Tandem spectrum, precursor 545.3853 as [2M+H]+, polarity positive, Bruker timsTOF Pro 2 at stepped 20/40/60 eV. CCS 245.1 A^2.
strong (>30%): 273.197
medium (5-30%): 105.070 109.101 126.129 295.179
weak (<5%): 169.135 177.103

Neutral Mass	272.1889
Formula	C17H24N2O
Groups	urea; benzene ring
Smiles	CC(NC(=O)NCCC1=CCCCC1)c1ccccc1
